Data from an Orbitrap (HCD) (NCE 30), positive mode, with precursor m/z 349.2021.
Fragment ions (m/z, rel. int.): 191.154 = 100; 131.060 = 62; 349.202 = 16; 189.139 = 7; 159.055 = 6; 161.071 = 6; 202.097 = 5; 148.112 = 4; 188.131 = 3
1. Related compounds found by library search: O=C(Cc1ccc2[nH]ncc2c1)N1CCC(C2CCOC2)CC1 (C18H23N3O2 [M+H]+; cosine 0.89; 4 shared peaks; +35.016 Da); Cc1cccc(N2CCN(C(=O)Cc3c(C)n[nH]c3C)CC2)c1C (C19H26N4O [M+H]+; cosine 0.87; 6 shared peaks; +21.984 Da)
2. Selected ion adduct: [M+H]+
3. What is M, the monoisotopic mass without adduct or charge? 348.1950
4. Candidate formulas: C13H25F5N4O (-0.1 ppm), C21H24N4O (-0.5 ppm), C13H28N6O3S (+1.3 ppm), C15H29ClF4N2 (-2.1 ppm), C16H24F4N4 (+3.2 ppm); 17 CHNOPSFCl formulas within 5 ppm
5. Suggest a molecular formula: C21H24N4O
6. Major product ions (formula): 202.097 C11H12N3O+, 191.154 C12H19N2+, 189.139 C12H17N2+, 161.071 C9H9N2O+, 159.055 C9H7N2O+, 148.112 C10H14N+, 131.060 C8H7N2+
7. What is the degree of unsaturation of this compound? 12
8. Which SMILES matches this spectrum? CCC1CN(c2ccccc2)CCN1C(=O)Cc1c[nH]c2ncccc12
9. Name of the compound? 1-(2-ethyl-4-phenylpiperazin-1-yl)-2-{1H-pyrrolo[2,3-b]pyridin-3-yl}ethan-1-one
